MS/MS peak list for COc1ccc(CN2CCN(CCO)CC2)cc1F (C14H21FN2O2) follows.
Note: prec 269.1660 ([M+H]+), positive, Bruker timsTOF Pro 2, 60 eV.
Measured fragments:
Mass	139.056	96.038	77.040	105.034	124.033	109.046	91.055	83.031	95.030	70.023
Int.	1.00	0.63	0.50	0.26	0.19	0.19	0.10	0.06	0.05	0.03
